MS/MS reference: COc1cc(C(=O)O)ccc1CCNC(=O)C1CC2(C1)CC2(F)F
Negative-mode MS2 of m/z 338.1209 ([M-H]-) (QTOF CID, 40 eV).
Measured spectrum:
# Ion m/z	height	annotation
106.0435	100.0
279.1094	52.7	C15H15F2NO2-
279.0947	28.5
160.0579	16.3	C7H8F2NO-
Ion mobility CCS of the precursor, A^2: 196.5
